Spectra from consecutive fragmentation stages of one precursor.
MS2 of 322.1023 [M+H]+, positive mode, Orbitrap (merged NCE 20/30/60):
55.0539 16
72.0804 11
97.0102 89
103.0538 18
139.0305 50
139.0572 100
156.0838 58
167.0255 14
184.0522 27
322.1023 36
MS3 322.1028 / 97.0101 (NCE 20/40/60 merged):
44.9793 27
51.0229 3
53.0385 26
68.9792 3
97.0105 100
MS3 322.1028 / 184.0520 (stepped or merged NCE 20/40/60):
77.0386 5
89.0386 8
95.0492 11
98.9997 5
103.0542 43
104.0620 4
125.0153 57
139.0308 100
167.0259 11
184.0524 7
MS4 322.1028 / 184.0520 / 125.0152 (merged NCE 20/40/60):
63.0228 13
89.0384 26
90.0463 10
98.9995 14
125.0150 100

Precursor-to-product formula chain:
C17H21ClNOS+, minus C8H10S gives C9H11ClNO+, minus C2H5NO gives C7H6Cl+
Elemental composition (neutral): C17H20ClNOS. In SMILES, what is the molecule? CC(C)(CNC(=O)CCc1cccc(Cl)c1)c1ccsc1.
